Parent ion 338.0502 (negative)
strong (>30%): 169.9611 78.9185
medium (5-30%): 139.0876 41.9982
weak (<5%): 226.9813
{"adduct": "[M-H]-", "formula": "C14H18BrN3O2", "smiles": "NC(=O)C1CCN(CC(=O)Nc2ccc(Br)cc2)CC1", "instrument": "Orbitrap ID-X", "collision_energy": "NCE 45%"}
